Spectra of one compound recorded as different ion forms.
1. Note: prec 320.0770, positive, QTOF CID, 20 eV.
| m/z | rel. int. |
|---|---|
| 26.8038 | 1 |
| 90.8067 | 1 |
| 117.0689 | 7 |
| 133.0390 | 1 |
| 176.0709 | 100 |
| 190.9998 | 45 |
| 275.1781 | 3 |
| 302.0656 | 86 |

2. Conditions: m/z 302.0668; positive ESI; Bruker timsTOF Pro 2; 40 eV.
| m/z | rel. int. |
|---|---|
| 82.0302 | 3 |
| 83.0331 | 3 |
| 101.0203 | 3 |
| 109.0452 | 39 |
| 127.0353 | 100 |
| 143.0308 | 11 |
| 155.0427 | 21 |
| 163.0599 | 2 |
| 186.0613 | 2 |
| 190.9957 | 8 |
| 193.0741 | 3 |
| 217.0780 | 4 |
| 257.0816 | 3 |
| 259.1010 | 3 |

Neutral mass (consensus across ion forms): 319.0697 from 320.0770 as [M+H]+; 319.0701 from 302.0668 as [M+H-H2O]+
Formula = C13H15F2NO4S
Fragments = from the [M+H-H2O]+ precursor, 127.0353 C7H5F2+, 109.0452 C7H6F+
Smiles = Cc1ccc(S(=O)(=O)NC2CCC(C(=O)O)C2)c(F)c1F
Name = rac-(1R,3S)-3-(2,3-difluoro-4-methylbenzenesulfonamido)cyclopentane-1-carboxylic acid
